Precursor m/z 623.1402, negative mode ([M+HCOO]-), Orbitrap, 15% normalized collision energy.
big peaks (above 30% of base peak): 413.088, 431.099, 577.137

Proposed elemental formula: C30H26O12. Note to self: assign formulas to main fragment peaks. 577.137 C30H25O12-, 431.099 C21H19O10-, 413.088 C21H17O9-. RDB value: 18. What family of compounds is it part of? Flavonoids. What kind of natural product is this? Shikimates and Phenylpropanoids > Flavonoids. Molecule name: Vitexin 2''-O-p-coumarate. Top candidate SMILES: O=C(C=Cc1ccc(O)cc1)OC1C(c2c(O)cc(O)c3c(=O)cc(-c4ccc(O)cc4)oc23)OC(CO)C(O)C1O.
